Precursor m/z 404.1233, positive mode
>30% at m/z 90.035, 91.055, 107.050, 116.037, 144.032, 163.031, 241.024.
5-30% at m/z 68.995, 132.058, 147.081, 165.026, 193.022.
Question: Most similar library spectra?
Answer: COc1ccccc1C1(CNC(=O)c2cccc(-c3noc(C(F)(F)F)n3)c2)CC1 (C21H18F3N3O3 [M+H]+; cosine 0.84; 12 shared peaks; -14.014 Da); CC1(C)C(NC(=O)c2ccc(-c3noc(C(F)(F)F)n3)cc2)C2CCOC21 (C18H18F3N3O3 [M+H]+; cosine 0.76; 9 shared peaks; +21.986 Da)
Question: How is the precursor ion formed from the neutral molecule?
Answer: [M+H]+
Question: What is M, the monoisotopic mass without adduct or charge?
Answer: 403.1144
Question: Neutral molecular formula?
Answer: C20H16F3N3O3
Question: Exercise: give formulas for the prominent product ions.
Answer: 241.024 C10H4F3N2O2+, 116.037 C7H4N2+, 68.995 CF3+
Question: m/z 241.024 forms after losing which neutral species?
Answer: C10H13NO
Question: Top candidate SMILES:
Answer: O=C(c1cccc(-c2noc(C(F)(F)F)n2)c1)N1CCCC1c1ccc(O)cc1
Question: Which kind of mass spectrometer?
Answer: Bruker timsTOF Pro 2
Question: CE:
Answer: 60 eV
